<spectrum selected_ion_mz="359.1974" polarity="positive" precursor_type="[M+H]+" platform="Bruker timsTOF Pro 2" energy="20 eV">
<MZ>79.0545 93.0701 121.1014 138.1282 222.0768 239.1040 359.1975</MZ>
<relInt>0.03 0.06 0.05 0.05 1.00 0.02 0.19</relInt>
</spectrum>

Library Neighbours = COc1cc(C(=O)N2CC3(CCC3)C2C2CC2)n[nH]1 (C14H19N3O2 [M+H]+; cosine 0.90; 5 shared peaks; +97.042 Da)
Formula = C20H26N2O4
Groups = amide, imide
Smiles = O=C1C2C3CCC(O3)C2C(=O)N1CCC(=O)N1CC(C2CC2)C1C1CC1
